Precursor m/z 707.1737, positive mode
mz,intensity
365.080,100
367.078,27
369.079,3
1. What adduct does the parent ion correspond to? [2M+Na]+
2. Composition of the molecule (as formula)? C16H20Cl2N2O2
3. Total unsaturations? 7
4. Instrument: Bruker timsTOF Pro 2
5. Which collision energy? 20 eV
6. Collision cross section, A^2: 240.7
